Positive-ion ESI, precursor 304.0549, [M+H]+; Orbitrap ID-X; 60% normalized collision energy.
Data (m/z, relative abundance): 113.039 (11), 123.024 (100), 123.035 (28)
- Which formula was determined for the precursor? C14H11FN3O2S+
- Write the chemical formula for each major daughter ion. 123.024 C7H4FO+
- Identify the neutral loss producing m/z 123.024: C7H7N3OS
- Composition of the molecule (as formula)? C14H10FN3O2S
- rdbe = 11
- Connectivity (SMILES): O=C(Nc1nnc(Cc2cccs2)o1)c1ccc(F)cc1
